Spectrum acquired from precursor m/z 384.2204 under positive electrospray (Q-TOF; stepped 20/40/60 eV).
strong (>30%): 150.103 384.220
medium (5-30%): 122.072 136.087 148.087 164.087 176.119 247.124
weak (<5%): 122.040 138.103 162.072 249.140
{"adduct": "[M+H]+", "neutral_mass": "383.2121", "formula": "C21H26FN5O", "smiles": "c1(N2CCCN(C3CCCN(c4ccccc4F)C3=O)CC2)ccc(C)nn1"}
